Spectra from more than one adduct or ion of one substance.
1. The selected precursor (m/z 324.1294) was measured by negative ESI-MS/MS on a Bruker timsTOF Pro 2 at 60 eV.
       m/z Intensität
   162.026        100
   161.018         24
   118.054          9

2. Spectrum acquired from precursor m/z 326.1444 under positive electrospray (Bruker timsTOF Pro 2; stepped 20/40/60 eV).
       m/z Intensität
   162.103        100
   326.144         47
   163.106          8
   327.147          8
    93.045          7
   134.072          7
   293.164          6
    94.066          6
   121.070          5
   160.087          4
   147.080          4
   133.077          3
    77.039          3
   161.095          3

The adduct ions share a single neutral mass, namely 325.1367 from 324.1294 as [M-H]-, 325.1371 from 326.1444 as [M+H]+.
1. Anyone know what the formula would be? C17H19N5S
2. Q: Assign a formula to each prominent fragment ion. from the [M+H]+ precursor, 162.103 C9H12N3+; 160.087 C9H10N3+; 147.080 C8H9N3+; 134.072 C7H8N3+; 93.045 C5H5N2+
3. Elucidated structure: c1(C2CC2)nnc(CSc2nc3cc(C)ccc3[nH]2)n1C1CC1
